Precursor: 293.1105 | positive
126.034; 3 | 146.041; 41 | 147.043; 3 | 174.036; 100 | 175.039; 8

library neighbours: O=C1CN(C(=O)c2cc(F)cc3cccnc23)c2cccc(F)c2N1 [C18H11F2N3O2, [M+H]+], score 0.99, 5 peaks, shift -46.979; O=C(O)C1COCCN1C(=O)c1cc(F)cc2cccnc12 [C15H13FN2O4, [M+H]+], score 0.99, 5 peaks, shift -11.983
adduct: [M+H]+
neutral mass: 292.1023
formula: C15H14F2N2O2
fragments: 146.041 C9H5FN+, 126.034 C9H4N+
smiles: O=C(c1cc(F)cc2cccnc12)N1CCOC(CF)C1
name: 6-fluoro-8-[2-(fluoromethyl)morpholine-4-carbonyl]quinoline
instrument: Bruker timsTOF Pro 2
collision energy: 40 eV
ccs: 161.2
